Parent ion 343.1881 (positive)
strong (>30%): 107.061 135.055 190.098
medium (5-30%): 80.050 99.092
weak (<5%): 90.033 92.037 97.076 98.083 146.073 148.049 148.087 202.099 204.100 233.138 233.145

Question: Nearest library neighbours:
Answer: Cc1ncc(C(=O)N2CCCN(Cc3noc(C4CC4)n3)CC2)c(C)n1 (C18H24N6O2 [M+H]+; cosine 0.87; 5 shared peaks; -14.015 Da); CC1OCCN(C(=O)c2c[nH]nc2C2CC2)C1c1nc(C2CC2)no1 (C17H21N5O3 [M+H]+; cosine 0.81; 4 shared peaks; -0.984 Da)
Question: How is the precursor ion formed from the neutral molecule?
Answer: [M+H]+
Question: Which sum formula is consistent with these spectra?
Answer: C17H22N6O2
Question: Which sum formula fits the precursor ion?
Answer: C17H23N6O2+
Question: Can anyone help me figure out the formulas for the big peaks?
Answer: 190.098 C10H12N3O+, 135.055 C7H7N2O+, 107.061 C6H7N2+
Question: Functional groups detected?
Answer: amide, tertiary amine, piperazine, pyrazole
Question: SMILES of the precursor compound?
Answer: CN1CCN(C(=O)c2c[nH]nc2C2CC2)CC1c1nc(C2CC2)no1
Question: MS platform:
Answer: Bruker timsTOF Pro 2
Question: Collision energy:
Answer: 40 eV
Question: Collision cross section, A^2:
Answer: 178.7
